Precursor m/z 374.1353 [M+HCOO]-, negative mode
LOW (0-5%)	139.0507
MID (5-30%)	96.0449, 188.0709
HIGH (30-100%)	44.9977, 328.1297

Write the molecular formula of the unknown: C17H19N3O4. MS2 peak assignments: 328.1297 C17H18N3O4-, 188.0709 C11H10NO2-, 139.0507 C6H7N2O2-, 96.0449 C5H6NO-. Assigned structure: COc1cccc(N2CC(NC(=O)NCc3ccco3)CC2=O)c1. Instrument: Orbitrap ID-X. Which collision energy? 20% (normalized).
